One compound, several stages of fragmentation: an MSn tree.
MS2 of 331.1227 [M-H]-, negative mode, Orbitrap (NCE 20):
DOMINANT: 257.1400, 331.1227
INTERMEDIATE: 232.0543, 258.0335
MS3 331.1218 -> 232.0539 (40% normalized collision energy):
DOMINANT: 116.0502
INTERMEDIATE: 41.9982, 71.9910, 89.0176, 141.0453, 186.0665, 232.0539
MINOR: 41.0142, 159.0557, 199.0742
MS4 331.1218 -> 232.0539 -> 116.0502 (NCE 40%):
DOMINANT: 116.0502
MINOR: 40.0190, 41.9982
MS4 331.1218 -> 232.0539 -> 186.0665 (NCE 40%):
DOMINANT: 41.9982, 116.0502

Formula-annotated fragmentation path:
C16H19N4O2S- -(C5H9NO)-> C11H10N3OS- -(CH2S)-> C10H8N3O-
Formula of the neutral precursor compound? C16H20N4O2S
Identify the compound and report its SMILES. CC(C)(C)NC(=O)CSc1nc(=O)c(-c2ccccc2)c(N)[nH]1
